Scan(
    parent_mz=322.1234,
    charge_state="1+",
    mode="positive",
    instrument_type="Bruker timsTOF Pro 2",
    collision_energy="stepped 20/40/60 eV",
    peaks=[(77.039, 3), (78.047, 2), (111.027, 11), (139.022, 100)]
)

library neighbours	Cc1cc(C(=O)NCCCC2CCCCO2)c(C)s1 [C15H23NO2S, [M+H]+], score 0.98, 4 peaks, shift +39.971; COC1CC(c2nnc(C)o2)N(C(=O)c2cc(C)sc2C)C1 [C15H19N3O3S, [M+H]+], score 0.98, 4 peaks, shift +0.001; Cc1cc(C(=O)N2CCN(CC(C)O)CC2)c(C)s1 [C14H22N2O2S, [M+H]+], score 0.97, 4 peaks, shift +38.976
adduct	[M+H]+
formula	C15H19N3O3S
fragments	139.022 C7H7OS+, 111.027 C6H7S+
groups	amide, methoxy, pyrrolidine, thiophene
smiles	COC1CC(c2nc(C)no2)N(C(=O)c2cc(C)sc2C)C1
